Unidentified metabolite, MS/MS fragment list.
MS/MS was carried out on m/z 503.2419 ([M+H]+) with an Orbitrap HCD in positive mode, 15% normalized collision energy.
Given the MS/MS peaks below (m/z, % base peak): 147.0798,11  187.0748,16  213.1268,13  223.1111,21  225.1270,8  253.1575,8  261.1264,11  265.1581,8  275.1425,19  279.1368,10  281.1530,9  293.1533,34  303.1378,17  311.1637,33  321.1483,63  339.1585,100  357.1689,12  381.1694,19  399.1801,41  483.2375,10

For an [M+H]+ ion, the uncharged species has mass 503.2419 - 1.0073 = 502.2346 Da.
Within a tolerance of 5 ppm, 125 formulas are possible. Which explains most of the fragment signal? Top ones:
C18H35N10O3PS -1.1 ppm, 89%
C29H36F2O3S -1.4 ppm, 98%
C28H35FO7 -4.1 ppm, 100%
Coverage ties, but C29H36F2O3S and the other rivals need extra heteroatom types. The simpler C28H35FO7 is right (-4.1 ppm; RDBE 11).
Consistent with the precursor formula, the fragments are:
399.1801 C23H27O6+, loss of C5H9FO
381.1694 C23H25O5+, loss of C5H11FO2
339.1585 C21H23O4+, loss of C7H13FO3
321.1483 C21H21O3+, loss of C7H15FO4
311.1637 C20H23O3+, loss of C8H13FO4
223.1111 C16H15O+, loss of C12H21FO6
187.0748 C12H11O2+, loss of C16H25FO5
Identified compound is amcinonide; C28H35FO7; CC(=O)OCC(=O)C12OC3(CCCC3)OC1CC1C3CCC4=CC(=O)C=CC4(C)C3(F)C(O)CC12C
Ontology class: Steroids and steroid derivatives / Pregnane steroids
